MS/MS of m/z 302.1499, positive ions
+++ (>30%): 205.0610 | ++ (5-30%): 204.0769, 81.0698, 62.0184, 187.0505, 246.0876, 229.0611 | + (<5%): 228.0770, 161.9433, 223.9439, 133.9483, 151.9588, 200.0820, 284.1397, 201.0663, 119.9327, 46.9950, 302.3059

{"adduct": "[M+H]+", "neutral_mass": "301.1426", "candidate_formulas": "C16H19N3O3 (-0.1 ppm), C14H21F2N3S (+0.7 ppm), C8H23N5O5S (+2.1 ppm), C9H19N9OS (-2.3 ppm), C11H20ClN7O (+2.8 ppm); 14 CHNOPSFCl formulas within 5 ppm", "formula": "C16H19N3O3", "precursor_ion": "C16H20N3O3+", "fragments": "204.0769 C10H10N3O2+, 187.0505 C10H7N2O2+, 81.0698 C6H9+", "groups": "amide; phenol; benzene ring; pyrazole", "smiles": "CC1(C)CC(NC(=O)c2cc(-c3ccccc3O)n[nH]2)CO1", "instrument": "Orbitrap ID-X", "collision_energy": "NCE 30"}
